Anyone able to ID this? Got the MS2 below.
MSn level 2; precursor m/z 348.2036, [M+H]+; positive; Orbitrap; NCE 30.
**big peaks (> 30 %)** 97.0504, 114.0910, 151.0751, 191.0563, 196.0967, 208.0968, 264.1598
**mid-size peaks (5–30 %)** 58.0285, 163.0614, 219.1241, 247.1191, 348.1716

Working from [M+H]+: M = 348.2036 - 1.0073 = 347.1963 Da.
Exam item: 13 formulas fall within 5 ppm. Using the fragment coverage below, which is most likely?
C17H25N5O3 +1.7 ppm, 73%
C15H27F2N5S +2.3 ppm, 44%
C12H26ClN9O +4.1 ppm, 67%
C11H26N9O2P +4.7 ppm, 61%
Going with C17H25N5O3 here - most fragments fit it, +1.7 ppm off, RDBE 8.
Key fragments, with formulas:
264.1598 C15H22NO3+, loss of C2H4N4
247.1191 C12H15N4O2+, loss of C5H11NO
208.0968 C11H14NO3+, loss of C6H12N4
196.0967 C10H14NO3+, loss of C7H12N4
151.0751 C9H11O2+, loss of C8H15N5O
114.0910 C6H12NO+, loss of C11H14N4O2
97.0504 C3H5N4+, loss of C14H21NO3
Q: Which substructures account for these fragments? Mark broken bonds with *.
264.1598 *Cc1ccc(OCC(=O)NC(C)(C)C)c(OCC)c1
247.1191 *COc1ccc(CNc2ncn[nH]2)cc1OCC
196.0967 *NC(=O)COc1ccc(*)cc1OCC
114.0910 *CC(=O)NC(C)(C)C
Structure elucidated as c1cc(CNc2ncn[nH]2)cc(OCC)c1OCC(=O)NC(C)(C)C; its formula is C17H25N5O3.
